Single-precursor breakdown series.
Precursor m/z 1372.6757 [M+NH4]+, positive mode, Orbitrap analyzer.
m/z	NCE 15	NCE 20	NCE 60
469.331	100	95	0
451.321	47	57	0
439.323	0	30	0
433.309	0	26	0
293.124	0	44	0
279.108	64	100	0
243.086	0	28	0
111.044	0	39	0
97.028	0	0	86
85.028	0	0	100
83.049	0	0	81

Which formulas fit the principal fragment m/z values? 293.124 C12H21O8+, 279.108 C11H19O8+, 243.086 C11H15O6+, 111.044 C6H7O2+, 97.028 C5H5O2+, 85.028 C4H5O2+, 83.049 C5H7O+. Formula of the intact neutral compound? C63H102O31. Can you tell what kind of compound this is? Prenol lipids / Terpene glycosides. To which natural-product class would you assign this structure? Terpenoids / Triterpenoids / Oleanane triterpenoids. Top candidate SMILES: CC1OC(OC2C(O)COC(OC3C(C)OC(OC4C(OC(=O)C56CCC(C)(C)CC5C5=CCC7C8(C)CC(O)C(OC9OC(CO)C(O)C(O)C9O)C(C)(CO)C8C(O)CC7(C)C5(C)CC6)OCC(O)C4O)C(O)C3OC3OCC(O)(CO)C3O)C2O)C(O)C(O)C1O. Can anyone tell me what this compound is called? Mi-saponin B.
